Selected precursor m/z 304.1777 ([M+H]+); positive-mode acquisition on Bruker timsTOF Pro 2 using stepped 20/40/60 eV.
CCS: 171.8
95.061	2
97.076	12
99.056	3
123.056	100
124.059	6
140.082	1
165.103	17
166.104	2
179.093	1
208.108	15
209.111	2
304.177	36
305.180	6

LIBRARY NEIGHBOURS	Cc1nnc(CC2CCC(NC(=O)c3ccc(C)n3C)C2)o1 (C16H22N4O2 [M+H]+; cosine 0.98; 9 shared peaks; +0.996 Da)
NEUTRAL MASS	303.1695
FORMULA	C15H21N5O2
SMILES	Cc1nnc(CC2CCC(NC(=O)c3c(C)cnn3C)C2)o1
NAME	1,4-dimethyl-N-[(1S,3R)-3-[(5-methyl-1,3,4-oxadiazol-2-yl)methyl]cyclopentyl]-1H-pyrazole-5-carboxamide
